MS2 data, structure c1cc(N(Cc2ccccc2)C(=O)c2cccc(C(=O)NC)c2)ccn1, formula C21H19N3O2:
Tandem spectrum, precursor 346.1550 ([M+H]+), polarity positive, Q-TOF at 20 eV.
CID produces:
strong (>30%): 91.0545
medium (5-30%): 186.0916 251.1180 346.1554
